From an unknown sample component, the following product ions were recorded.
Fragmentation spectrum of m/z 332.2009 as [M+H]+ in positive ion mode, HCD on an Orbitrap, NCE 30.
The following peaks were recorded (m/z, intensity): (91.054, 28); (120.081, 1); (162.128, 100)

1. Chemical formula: C23H25NO
2. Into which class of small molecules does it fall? Naphthalenes
3. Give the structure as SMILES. CC(C)N(CCC(=O)c1ccc2ccccc2c1)Cc1ccccc1
